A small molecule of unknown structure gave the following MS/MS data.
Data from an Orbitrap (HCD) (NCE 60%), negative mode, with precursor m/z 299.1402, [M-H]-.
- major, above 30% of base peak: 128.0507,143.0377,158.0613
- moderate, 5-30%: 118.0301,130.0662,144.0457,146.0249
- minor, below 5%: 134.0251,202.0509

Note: [M-H]- assumed; M = 299.1402 + 1.0073 = 300.1475 Da.
There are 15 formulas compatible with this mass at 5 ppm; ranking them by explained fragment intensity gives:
C17H20N2O3 +0.3 ppm, 100%
C11H21N6O2P +3.7 ppm, 98%
C10H20N8OS -2.0 ppm, 92%
C8H22FN6O3P -0.1 ppm, 65%
C15H22F2N2S +1.0 ppm, 41%
Fragment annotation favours C17H20N2O3, with a +0.3 ppm error and RDBE of 9.
Interpreting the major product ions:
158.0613 C10H8NO-, loss of C7H11NO2
144.0457 C9H6NO-, loss of C8H13NO2
143.0377 C9H5NO-, loss of C8H14NO2
130.0662 C9H8N-, loss of C8H11NO3
128.0507 C9H6N-, loss of C8H13NO3
ID: COc1ccc2nccc(C(=O)NCC3CCOCC3)c2c1  FORMULA: C17H20N2O3
